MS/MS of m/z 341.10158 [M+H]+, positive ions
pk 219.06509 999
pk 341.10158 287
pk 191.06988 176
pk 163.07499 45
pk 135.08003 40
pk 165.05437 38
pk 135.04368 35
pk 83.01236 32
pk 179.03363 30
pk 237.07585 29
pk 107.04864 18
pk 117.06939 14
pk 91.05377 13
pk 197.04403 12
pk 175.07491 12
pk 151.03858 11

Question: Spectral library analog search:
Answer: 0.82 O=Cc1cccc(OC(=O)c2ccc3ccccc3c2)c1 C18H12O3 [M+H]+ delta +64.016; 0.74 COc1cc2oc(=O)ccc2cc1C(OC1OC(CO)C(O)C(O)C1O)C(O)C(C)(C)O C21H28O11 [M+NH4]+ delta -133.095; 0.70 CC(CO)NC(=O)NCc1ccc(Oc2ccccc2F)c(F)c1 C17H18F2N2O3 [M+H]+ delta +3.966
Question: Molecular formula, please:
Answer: C19H16O6
Question: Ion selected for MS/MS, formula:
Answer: C19H17O6+
Question: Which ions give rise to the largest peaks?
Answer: 219.06509 C12H11O4+; 191.06988 C11H11O3+; 165.05437 C9H9O3+; 163.07499 C10H11O2+; 135.04368 C8H7O2+
Question: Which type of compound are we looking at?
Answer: Phenylpropanoids and polyketides / Homoisoflavonoids
Question: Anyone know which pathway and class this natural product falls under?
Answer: Polyketides / Chromanes / Chromones
Question: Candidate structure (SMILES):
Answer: Cc1c(O)c(C)c2occ(Cc3ccc4c(c3)OCO4)c(=O)c2c1O
Question: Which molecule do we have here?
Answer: Methylophiopogonone A
Question: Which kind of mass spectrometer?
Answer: Orbitrap ID-X
Question: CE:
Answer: merged NCE 20/30/60
